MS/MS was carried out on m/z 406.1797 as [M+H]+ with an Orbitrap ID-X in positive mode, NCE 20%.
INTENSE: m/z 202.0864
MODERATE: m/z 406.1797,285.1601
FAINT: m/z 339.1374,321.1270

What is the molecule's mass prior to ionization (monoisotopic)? 405.1722. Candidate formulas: C20H27N3O4S (+0.5 ppm), C19H32ClNO4S (-4.0 ppm), C21H28NO5P (+4.7 ppm); 60 CHNOPSFCl formulas within 5 ppm. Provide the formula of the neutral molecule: C20H27N3O4S. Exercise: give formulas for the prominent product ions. 285.1601 C17H21N2O2+; 202.0864 C12H12NO2+. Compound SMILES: O=C1CCCN1Cc1ccc(C(=O)N2CCCC(N3CCCS3(=O)=O)C2)cc1.
